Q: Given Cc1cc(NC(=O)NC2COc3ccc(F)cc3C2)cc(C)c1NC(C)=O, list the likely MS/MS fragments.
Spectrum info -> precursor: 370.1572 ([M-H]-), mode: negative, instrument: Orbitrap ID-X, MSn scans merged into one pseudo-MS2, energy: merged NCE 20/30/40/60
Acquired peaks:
41.9982(0.16) CNO-
125.0408(0.18) C7H6FO-
134.0848(0.07) C8H10N2-
135.0927(0.14) C8H11N2-
147.0563(0.06)
162.0796(0.06) C9H10N2O-
166.0671(0.05) C9H9FNO-
177.1032(1.00) C10H13N2O-
203.1190(0.07) C12H15N2O-
220.1090(0.03) C11H14N3O2-
327.1514(0.08) C19H20FN2O2-
370.1569(0.09) C20H21FN3O3-
